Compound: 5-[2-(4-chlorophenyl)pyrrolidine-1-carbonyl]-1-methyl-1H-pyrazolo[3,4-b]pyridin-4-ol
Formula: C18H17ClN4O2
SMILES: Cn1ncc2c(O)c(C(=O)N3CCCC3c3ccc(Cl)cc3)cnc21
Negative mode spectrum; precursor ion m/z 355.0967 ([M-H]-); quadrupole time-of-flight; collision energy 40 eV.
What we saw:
147.0439	100
355.0962	93	C18H16ClN4O2-
327.0648	37	C16H12ClN4O2-
148.0516	36	C7H6N3O-
309.0546	29	C16H10ClN4O-
176.0465	17	C8H6N3O2-
175.0386	16
337.0856	15	C18H14ClN4O-
217.0732	9	C10H9N4O2-
190.0624	9	C9H8N3O2-
174.0312	7	C8H4N3O2-
146.0362	7	C7H4N3O-
Ion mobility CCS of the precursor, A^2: 186.0
